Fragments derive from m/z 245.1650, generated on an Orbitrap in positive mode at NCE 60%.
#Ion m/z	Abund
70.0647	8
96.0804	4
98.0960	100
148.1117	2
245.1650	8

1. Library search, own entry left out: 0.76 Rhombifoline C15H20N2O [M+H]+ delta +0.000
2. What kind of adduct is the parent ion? [M+H]+
3. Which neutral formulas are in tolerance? C15H20N2O (+0.7 ppm), C12H21FN2O2 (-4.0 ppm)
4. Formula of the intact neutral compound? C15H20N2O
5. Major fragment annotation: 98.0960 C6H12N+, 96.0804 C6H10N+, 70.0647 C4H8N+
6. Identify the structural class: Alkaloids and derivatives > Lupin alkaloids
7. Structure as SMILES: O=c1cccc2n1CC1CC2CN2CCCCC12
8. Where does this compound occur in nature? Lupinus pusillus, Lupinus latifolius, Lupinus albus, among others
